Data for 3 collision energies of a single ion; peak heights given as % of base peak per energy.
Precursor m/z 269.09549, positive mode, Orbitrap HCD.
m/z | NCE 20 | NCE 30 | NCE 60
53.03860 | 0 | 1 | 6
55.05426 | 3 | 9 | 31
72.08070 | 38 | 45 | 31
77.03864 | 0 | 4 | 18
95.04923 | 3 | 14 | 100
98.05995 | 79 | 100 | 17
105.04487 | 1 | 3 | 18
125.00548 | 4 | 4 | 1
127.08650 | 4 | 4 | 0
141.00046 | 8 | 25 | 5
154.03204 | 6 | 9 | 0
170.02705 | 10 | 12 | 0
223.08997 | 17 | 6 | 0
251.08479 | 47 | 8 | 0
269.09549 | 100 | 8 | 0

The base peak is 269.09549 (C12H17N2O3S+) when the collision energy is low and 95.04923 (C6H7O+) when it is high.
1. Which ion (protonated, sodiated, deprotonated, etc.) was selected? [M+H]+
2. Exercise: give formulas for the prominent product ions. 251.08479 C12H15N2O2S+; 223.08997 C11H15N2OS+; 170.02705 C7H8NO2S+; 141.00046 C6H5O2S+; 98.05995 C5H8NO+; 95.04923 C6H7O+; 77.03864 C6H5+; 72.08070 C4H10N+
3. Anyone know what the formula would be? C12H16N2O3S
4. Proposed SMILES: O=C(CNS(=O)(=O)c1ccccc1)N1CCCC1
